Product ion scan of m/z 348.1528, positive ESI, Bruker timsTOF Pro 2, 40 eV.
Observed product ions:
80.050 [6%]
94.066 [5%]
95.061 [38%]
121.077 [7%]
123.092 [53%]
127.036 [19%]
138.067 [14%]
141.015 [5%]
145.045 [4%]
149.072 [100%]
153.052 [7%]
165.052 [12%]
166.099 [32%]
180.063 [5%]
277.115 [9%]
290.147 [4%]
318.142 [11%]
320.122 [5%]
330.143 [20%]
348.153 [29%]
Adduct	[M+H]+
Formula	C18H19F2N3O2
Fragments	330.143 C18H18F2N3O+, 318.142 C17H18F2N3O+, 165.052 C10H7F2+, 153.052 C9H7F2+, 127.036 C7H5F2+
Name	rac-3-cyclopropyl-N-[(2R,3S)-2-(3,4-difluorophenyl)oxolan-3-yl]-1-methyl-1H-pyrazole-5-carboxamide
Smiles	Cn1nc(C2CC2)cc1C(=O)NC1CCOC1c1ccc(F)c(F)c1
